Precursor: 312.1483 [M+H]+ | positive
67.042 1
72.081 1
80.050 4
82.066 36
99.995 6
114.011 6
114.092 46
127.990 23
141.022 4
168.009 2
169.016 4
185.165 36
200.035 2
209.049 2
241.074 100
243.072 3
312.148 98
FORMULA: C15H22ClN3O2
FRAGMENTS: 241.074 C11H14ClN2O2+, 114.092 C6H12NO+, 82.066 C5H8N+
NEUTRAL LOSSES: C4H9N (pyrrolidine) to 241.074
SMILES: C1C(OC)CC(CN2CCCC2)N1C(=O)c1cc(Cl)c[nH]1
INSTRUMENT: Bruker timsTOF Pro 2
COLLISION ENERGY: stepped 20/40/60 eV
CCS: 175.3
